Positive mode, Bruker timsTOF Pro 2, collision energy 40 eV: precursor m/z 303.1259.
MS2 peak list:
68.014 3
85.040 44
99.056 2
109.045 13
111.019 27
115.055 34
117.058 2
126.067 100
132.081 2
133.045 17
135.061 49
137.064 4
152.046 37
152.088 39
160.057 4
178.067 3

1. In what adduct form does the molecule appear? [M+H]+
2. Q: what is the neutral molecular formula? C15H15FN4O2
3. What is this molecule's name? 3-[1-(2-fluorophenyl)cyclopropyl]-1-(6-methoxypyrimidin-4-yl)urea
4. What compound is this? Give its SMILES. c1nc(NC(=O)NC2(c3ccccc3F)CC2)cc(OC)n1
